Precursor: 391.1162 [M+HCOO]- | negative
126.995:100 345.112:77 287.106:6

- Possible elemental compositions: C18H14N6O2 (+0.5 ppm), C17H27ClOS2 (-3.4 ppm), C17H19ClN4O2 (-4.8 ppm); 86 CHNOPSFCl formulas within 10 ppm
- Elemental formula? C17H19ClN4O2
- Fragmentation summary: 345.112 C17H18ClN4O2-, 126.995 C6H4ClO-
- Losses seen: CH2O2 (formic acid from the adduct) to 345.112
- Which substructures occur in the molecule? amide, benzene ring, pyrrolidine, aryl chloride
- Deduced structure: O=C(COc1ccccc1Cl)NCC1CCCN1c1cccnn1
- Instrument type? Bruker timsTOF Pro 2
- Energy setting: 20/40/60 eV combined
- Collision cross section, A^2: 192.3
